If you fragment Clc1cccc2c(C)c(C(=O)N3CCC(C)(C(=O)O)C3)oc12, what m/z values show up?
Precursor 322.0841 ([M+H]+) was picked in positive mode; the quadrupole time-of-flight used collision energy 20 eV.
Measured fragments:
193.006[1.00]; 276.079[0.80]; 322.085[0.83]
